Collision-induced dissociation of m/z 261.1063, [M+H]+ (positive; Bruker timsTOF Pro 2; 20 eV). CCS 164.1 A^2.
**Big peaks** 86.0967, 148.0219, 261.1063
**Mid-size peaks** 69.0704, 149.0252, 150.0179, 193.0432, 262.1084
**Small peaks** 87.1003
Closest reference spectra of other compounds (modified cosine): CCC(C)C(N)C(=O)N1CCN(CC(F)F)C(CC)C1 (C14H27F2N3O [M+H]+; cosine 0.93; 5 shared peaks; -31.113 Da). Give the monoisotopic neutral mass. 260.0983. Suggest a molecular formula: C14H16N2OS. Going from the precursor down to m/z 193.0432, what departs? C5H8. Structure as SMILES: N#Cc1cccc(SCC(=O)NCC2CCC2)c1.
